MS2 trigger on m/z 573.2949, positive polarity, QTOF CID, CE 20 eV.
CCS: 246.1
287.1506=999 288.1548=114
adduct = [2M+H]+
neutral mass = 286.1430
formula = C15H18N4O2
fragments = 287.1506 C15H19N4O2+
